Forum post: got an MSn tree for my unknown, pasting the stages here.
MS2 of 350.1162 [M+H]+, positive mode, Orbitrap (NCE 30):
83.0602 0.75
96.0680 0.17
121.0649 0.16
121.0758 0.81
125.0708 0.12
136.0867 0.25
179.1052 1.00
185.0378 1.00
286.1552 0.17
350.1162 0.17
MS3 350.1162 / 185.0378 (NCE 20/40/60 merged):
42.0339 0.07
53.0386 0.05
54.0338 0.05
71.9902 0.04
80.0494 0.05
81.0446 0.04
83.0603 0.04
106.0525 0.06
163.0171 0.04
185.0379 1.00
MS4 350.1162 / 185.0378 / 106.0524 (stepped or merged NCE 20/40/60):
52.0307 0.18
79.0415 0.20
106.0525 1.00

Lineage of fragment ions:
C16H20N3O4S+, minus C9H11NO2 gives C7H9N2O2S+
formula: C16H19N3O4S
smiles: Cc1ccccc1OCC(=O)N1CC(S(=O)(=O)c2nccn2C)C1
